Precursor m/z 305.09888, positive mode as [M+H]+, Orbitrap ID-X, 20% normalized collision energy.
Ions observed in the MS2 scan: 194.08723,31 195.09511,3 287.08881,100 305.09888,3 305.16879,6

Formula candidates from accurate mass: C12H20N2O3S2 (+0.2 ppm), C20H16OS (-1.9 ppm), C10H22FO5PS (+2.1 ppm), C15H16F4S (+2.4 ppm), C12H15ClF2N4O (+4.5 ppm); 27 CHNOPSFCl formulas within 5 ppm. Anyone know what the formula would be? C12H20N2O3S2. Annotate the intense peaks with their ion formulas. 287.08881 C12H19N2O2S2+, 194.08723 C10H14N2S+.
